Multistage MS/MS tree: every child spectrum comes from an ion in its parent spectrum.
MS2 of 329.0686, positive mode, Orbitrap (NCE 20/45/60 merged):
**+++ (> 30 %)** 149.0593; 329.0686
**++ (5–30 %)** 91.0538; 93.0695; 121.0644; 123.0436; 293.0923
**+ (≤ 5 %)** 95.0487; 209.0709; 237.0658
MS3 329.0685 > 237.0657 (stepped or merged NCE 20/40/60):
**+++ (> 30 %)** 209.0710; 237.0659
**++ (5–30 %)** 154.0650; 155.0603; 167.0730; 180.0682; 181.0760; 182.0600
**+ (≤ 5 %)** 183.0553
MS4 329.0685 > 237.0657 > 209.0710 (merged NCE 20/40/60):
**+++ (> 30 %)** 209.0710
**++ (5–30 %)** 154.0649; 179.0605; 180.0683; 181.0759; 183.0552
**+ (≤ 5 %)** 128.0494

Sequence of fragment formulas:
C17H14ClN2O3+ -(C3H5ClO)-> C14H9N2O2+ -(CO)-> C13H9N2O+
1. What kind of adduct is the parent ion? [M+H]+
2. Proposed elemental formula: C17H13ClN2O3
3. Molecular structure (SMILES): O=C(Cn1c(Cl)nc2ccccc21)c1ccc2c(c1)OCCO2
